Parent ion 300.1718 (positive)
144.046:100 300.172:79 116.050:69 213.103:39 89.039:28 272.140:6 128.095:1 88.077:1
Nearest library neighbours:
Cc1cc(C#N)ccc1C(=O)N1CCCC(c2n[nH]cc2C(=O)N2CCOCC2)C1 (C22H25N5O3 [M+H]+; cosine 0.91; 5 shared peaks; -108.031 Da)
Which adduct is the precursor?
[M+H]+
Neutral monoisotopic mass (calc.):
299.1634
Best-fit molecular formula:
C17H21N3O2
Which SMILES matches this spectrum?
Cc1cc(C#N)ccc1C(=O)N1CCC(N2CCOCC2)C1
Best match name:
3-methyl-4-[3-(morpholin-4-yl)pyrrolidine-1-carbonyl]benzonitrile
Which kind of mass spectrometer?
Bruker timsTOF Pro 2
CE:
stepped 20/40/60 eV
CCS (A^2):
172.7
